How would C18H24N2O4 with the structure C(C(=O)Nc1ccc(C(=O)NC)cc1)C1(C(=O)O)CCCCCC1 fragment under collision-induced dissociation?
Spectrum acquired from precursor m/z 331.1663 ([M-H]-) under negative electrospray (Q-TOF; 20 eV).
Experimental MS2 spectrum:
92.0512 = 3 <C6H6N-> | 149.0721 = 100 <C8H9N2O-> | 181.0872 = 39 <C10H13O3-> | 287.1768 = 4 <C17H23N2O2-> | 313.1566 = 8 <C18H21N2O3-> | 331.1665 = 50 <C18H23N2O4->
CCS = 187.6
